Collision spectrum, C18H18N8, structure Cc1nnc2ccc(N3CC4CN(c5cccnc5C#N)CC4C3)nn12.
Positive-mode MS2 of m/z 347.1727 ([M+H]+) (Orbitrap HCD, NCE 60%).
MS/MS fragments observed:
44.0494 Th / 94 C2H6N+, 57.0446 Th / 42, 80.0493 Th / 121 C5H6N+, 82.0649 Th / 406 C5H8N+, 105.0445 Th / 38 C6H5N2+, 107.0602 Th / 47 C6H7N2+, 109.0758 Th / 72 C6H9N2+, 132.0554 Th / 70 C7H6N3+, 135.0663 Th / 1000 C6H7N4+, 146.0711 Th / 270 C8H8N3+, 157.0758 Th / 85 C10H9N2+, 162.0772 Th / 110 C7H8N5+, 168.0681 Th / 55 C11H8N2+, 169.0759 Th / 54 C11H9N2+, 170.0712 Th / 109 C10H8N3+, 176.0930 Th / 97 C8H10N5+, 183.0790 Th / 52 C11H9N3+, 184.0868 Th / 119 C11H10N3+, 213.1134 Th / 77 C12H13N4+, 347.1721 Th / 292 C18H19N8+
